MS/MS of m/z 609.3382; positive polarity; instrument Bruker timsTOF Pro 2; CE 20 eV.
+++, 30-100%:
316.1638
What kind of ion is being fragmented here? [2M+Na]+
Neutral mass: 293.1739
What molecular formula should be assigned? C15H23N3O3
Fragment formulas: 316.1638 C15H23N3NaO3+
